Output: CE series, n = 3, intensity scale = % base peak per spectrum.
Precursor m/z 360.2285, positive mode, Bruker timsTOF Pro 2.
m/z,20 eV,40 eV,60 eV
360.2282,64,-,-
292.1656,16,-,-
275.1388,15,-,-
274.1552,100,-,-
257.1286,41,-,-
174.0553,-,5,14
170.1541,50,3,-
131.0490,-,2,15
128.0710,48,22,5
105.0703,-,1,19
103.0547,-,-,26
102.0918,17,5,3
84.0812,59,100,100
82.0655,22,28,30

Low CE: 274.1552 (C15H20N3O2+) most intense. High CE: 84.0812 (C5H10N+) most intense.
Adduct: [M+H]+
Formula: C20H29N3O3
Smiles: NC(=O)c1cccc(CCNC(=O)N2CCC(OC3CCCC3)CC2)c1
